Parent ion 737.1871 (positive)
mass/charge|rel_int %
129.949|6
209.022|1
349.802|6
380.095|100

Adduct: [2M+Na]+
Neutral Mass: 357.0993
Formula: C17H16ClN5O2
Precursor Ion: C34H32Cl2N10NaO4+
Instrument: Bruker timsTOF Pro 2
Collision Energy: 60 eV
Ccs: 255.2
